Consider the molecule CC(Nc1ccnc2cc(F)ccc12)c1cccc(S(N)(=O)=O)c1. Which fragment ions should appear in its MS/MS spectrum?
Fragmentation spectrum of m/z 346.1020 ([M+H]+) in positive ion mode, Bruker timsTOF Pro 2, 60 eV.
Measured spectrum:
163.0673:100%
146.0411:17%
136.0567:7%
126.0350:3%
122.0410:7%
109.0456:3%
105.0707:6%
104.0629:13%
103.0552:18%
95.0300:4%
79.9812:3%
77.0396:7%
CCS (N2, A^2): 181.5
